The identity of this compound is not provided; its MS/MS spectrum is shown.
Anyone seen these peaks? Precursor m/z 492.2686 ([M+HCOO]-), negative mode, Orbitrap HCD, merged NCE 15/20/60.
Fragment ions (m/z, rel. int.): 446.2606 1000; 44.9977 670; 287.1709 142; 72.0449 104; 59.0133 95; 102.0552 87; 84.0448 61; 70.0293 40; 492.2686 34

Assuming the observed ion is [M+HCOO]-, M is 492.2686 - 44.9982 = 447.2704 Da.
We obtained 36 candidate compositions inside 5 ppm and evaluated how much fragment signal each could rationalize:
C20H33N9O3 -0.5 ppm, 100%
C28H37N3S -0.9 ppm, 100%
C19H37N5O7 +2.5 ppm, 100%
Equally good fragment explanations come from C19H37N5O7 and C20H33N9O3. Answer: C19H37N5O7, with +2.5 ppm error and RDBE 4.
Going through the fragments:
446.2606 C19H36N5O7-, loss of formic acid from the adduct (CH2O2)
287.1709 C12H23N4O4-, loss of C8H15NO5
72.0449 C3H6NO-, loss of C17H32N4O8
59.0133 C2H3O2-, loss of C18H35N5O7; acetate or sugar cross-ring ion
44.9977 CHO2-, loss of C19H37N5O7
Best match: sisomicin (C19H37N5O7), SMILES N(C)C1C(O)C(OC2C(N)CC(N)C(OC3OC(CN)=CCC3N)C2O)OCC1(C)O
Alternative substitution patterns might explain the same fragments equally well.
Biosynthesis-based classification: Carbohydrates / Polyols
Has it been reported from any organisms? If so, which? Micromonospora inyonensis
